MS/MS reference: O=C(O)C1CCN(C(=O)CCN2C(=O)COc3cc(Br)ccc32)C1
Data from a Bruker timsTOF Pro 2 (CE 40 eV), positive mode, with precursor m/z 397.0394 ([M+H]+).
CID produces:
30-100% | 211.971, 239.966
5-30% | 203.058, 281.975
0-5% | 116.073, 170.083, 184.959
